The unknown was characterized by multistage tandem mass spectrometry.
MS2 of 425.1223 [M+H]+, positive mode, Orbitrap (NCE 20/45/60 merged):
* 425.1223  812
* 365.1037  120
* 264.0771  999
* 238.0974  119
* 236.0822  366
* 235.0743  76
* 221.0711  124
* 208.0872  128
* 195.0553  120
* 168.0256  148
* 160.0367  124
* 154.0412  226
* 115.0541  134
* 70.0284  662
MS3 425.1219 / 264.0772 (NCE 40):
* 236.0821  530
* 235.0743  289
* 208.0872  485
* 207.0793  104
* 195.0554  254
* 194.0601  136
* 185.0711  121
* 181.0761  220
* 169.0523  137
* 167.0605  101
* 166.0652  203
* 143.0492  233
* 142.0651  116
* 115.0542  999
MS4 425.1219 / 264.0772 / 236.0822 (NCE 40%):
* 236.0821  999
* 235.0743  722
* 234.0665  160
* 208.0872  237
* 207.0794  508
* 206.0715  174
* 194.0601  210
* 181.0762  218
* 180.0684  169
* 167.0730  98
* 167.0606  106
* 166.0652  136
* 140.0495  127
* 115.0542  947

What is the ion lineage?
C22H16F3N4O2+, minus C7H6F3N gives C15H10N3O2+, minus CO gives C14H10N3O+
Question: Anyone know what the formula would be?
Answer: C22H15F3N4O2
Question: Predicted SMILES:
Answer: Nc1nccc(Oc2ccc3c(C(=O)Nc4cccc(C(F)(F)F)c4)cccc3c2)n1
